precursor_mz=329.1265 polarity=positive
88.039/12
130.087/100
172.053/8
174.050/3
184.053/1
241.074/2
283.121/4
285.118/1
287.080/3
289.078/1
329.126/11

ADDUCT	[M+H]+
NEUTRAL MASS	328.1190
FORMULA	C15H21ClN2O4
FRAGMENTS	172.053 C8H11ClNO+; 130.087 C6H12NO2+; 88.039 C3H6NO2+
SMILES	COc1cc(Cl)c(C)cc1NC(=O)CN(CC(=O)O)C(C)C
NAME	2-({[(4-chloro-2-methoxy-5-methylphenyl)carbamoyl]methyl}(propan-2-yl)amino)acetic acid
INSTRUMENT	Bruker timsTOF Pro 2
COLLISION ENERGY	20 eV
CCS	178.3
